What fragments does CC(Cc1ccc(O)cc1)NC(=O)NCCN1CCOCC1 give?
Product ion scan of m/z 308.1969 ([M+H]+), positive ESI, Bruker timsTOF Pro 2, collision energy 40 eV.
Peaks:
S, over 30% at m/z 157.0977 [C7H13N2O2+] 135.0811 [C9H11O+] 114.0919 [C6H12NO+] 107.0495 [C7H7O+] 87.0557 [C3H7N2O+].
M, 5 to 30% at m/z 221.1288 [C12H17N2O2+].
CCS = 169.4
